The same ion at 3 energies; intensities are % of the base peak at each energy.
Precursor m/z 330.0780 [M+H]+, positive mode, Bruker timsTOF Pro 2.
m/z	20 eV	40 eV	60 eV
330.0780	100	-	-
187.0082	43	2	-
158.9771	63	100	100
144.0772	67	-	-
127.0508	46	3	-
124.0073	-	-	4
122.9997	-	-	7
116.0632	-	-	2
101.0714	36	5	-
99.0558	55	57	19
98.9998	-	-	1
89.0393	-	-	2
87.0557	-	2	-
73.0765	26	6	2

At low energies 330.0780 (C14H18Cl2N3O2+) dominates the spectrum; 158.9771 (C7H5Cl2+) does so at high energies.
fragments	187.0082 C9H9Cl2+; 158.9771 C7H5Cl2+; 144.0772 C5H10N3O2+; 127.0508 C5H7N2O2+; 101.0714 C4H9N2O+; 99.0558 C4H7N2O+; 73.0765 C3H9N2+
formula	C14H17Cl2N3O2
smiles	c1(CC(C)NC(=O)N2CCNC(=O)C2)ccc(Cl)cc1Cl
